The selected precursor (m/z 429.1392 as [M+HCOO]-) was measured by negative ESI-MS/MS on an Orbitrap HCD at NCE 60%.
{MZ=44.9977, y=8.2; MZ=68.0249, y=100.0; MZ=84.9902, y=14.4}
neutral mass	384.1409
formula	C17H19F3N4O3
fragments	84.9902 CF3O-, 68.0249 C2H2N3-
groups	amide, benzene ring, trifluoromethyl
smiles	O=C(CCn1ccnn1)NC1(c2cccc(OC(F)(F)F)c2)CCOCC1
